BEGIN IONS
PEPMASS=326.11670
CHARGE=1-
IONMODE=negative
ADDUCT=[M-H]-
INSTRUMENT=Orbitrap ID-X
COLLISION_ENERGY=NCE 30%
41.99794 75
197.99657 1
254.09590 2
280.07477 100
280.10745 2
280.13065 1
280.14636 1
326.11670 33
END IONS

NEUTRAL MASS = 327.1253
FORMULA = C14H21N3O4S
FRAGMENTS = 280.07477 C12H14N3O3S-, 41.99794 CNO-
NEUTRAL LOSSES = C2H6O (ethanol) to 280.07477
GROUPS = sulfonamide; carbamate; pyridine
SMILES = CCOC(=O)NS(=O)(=O)c1cnccc1NC1CCCCC1
